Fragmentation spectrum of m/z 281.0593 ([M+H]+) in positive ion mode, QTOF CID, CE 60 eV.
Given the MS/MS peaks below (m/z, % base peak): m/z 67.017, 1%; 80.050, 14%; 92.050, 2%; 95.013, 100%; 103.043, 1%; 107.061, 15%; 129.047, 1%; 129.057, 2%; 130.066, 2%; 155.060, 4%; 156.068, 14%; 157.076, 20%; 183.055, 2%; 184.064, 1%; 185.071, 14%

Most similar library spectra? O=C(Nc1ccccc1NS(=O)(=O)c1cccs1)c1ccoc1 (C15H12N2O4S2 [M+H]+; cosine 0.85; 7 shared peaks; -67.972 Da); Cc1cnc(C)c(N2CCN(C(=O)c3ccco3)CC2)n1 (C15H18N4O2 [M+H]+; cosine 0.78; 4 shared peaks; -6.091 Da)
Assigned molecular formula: C12H12N2O4S
Product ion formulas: 185.071 C11H9N2O+; 157.076 C10H9N2+; 156.068 C10H8N2+; 107.061 C6H7N2+; 95.013 C5H3O2+
Report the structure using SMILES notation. N(c1ccccc1NC(=O)c1ccco1)S(C)(=O)=O
